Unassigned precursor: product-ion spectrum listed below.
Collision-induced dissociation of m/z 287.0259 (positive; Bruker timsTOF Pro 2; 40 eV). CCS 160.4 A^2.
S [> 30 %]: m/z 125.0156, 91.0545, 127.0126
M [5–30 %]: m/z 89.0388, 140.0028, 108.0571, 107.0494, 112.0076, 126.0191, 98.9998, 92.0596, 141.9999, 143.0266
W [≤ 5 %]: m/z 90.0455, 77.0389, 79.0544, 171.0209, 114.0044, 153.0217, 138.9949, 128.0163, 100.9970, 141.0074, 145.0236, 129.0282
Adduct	[M+H]+
Formula	C11H11ClN2O3S
Smiles	COc1cc(C)c(Cl)cc1S(=O)(=O)n1ccnc1
